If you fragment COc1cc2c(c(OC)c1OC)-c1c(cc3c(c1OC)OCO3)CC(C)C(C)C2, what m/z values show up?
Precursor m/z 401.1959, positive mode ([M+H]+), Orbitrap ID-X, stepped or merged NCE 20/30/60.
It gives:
199.0754 6
227.0704 22
239.0706 4
241.0859 5
242.0939 8
243.0654 6
255.0653 6
257.0810 6
269.0812 10
270.0891 4
273.1123 5
285.0763 22
299.0920 4
300.0997 49
301.1074 20
331.1177 26
370.1776 9
371.1854 8
386.1730 14
401.1961 100
